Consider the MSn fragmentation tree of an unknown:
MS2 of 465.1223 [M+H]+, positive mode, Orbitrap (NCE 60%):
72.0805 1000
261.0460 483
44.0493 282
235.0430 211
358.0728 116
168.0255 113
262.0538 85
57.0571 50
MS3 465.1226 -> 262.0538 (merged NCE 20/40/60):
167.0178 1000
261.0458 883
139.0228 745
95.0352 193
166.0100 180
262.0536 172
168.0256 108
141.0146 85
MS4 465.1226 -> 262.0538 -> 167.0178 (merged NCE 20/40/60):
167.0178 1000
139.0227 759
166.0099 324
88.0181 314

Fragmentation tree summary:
C18H19ClF5N6O+ -(C7H13ClF3N)-> C11H6F2N5O+
{"formula": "C18H18ClF5N6O", "class": "Diazines / Pyrimidines and pyrimidine derivatives", "smiles": "CNCCCOc1cc(F)c(-c2c(Cl)nc3ncnn3c2NC(C)C(F)(F)F)c(F)c1", "name": "Cevipabulin"}
